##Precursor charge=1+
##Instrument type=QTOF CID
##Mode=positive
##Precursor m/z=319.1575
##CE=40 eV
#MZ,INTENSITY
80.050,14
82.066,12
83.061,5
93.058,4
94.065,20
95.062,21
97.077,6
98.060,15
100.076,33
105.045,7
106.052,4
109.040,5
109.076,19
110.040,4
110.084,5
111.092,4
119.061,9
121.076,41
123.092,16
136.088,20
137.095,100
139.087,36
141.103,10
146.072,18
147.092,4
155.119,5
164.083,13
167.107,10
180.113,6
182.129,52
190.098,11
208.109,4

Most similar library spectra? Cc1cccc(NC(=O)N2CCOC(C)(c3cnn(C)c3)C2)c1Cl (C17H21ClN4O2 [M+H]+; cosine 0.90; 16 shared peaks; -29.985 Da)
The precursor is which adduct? [M+H]+
Suggest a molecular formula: C16H19FN4O2
Which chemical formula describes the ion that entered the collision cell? C16H20FN4O2+
Substructure-indicative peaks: 100.076 = methylene-morpholinium
Proposed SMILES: Cn1cc(C2(C)CN(C(=O)Nc3ccccc3F)CCO2)cn1
